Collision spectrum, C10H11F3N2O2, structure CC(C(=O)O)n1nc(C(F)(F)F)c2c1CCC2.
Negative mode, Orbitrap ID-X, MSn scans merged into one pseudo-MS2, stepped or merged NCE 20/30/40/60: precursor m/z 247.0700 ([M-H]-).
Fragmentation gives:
(68.9955) 93 = CF3-; (106.0661) 51; (133.0768) 82 = C8H9N2-; (143.0611) 66 = C9H7N2-; (163.0673) 55 = C9H8FN2-; (175.0483) 51 = C7H6F3N2-; (183.0733) 100 = C9H9F2N2-; (247.0692) 46 = C10H10F3N2O2-
